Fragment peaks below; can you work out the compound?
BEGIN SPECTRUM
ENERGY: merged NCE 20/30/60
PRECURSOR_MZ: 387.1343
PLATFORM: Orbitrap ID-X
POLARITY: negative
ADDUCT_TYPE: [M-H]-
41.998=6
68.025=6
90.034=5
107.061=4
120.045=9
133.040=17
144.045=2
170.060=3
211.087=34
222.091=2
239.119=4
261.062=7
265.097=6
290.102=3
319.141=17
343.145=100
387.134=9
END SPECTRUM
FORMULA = C23H20N2O4
SMILES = O=C(CCc1ccccc1)Nc1cccc(NC(=O)c2ccccc2C(=O)O)c1
